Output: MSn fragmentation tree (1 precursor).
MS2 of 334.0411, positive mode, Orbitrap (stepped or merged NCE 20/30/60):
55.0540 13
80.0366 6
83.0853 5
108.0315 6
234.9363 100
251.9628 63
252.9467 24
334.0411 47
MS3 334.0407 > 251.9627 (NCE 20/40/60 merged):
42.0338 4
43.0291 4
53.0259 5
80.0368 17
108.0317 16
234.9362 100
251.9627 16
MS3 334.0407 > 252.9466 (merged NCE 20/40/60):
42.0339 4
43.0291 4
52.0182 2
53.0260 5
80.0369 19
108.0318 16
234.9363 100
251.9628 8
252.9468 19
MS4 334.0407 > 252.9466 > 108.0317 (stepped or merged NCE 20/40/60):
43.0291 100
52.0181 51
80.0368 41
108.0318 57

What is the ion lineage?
C11H17IN3O+ -(C6H10)-> C5H7IN3O+
Determine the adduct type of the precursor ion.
[M+H]+
Elemental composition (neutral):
C11H16IN3O
Structural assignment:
Cn1cc(I)c(C(=O)NC2CCCCC2)n1
